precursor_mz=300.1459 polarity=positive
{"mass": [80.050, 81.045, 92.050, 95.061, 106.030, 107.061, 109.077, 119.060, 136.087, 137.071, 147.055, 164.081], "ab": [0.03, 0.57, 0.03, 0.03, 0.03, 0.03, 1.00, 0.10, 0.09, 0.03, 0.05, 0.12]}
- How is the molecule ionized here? [M+H]+
- Which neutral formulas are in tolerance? C15H17N5O2 (+1.3 ppm), C13H22N3O3P (-4.2 ppm), C11H25NO6S (-5.5 ppm); 25 CHNOPSFCl formulas within 10 ppm
- MolecularFormula: C15H17N5O2
- Exercise: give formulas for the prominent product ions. 164.081 C8H10N3O+, 147.055 C8H7N2O+, 136.087 C7H10N3+, 119.060 C7H7N2+, 109.077 C6H9N2+, 107.061 C6H7N2+, 92.050 C6H6N+, 81.045 C4H5N2+
- Functional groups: amide; furan; pyrazole
- SMILES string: CCn1cc(CC(=O)Nc2cn(C)nc2-c2ccco2)cn1
- Which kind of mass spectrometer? Bruker timsTOF Pro 2
- Collision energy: 40 eV
- Collision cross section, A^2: 181.6
